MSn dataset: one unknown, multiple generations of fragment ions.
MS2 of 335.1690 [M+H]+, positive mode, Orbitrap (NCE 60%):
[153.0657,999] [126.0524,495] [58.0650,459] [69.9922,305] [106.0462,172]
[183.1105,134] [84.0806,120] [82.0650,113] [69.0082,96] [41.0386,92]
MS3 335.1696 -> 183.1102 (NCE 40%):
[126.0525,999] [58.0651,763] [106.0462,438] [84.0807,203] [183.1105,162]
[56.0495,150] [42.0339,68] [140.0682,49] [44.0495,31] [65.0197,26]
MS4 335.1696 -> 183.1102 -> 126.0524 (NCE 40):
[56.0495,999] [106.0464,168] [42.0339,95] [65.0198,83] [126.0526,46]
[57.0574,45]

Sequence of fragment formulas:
C14H22F3N4O2+ -(C7H8N2O2)-> C7H14F3N2+ -(C3H7N)-> C4H7F3N+
Formula: C14H21F3N4O2
Smiles: CC(C)c1cc(NC(=O)N2CCN(CC(F)(F)F)C(C)C2)no1
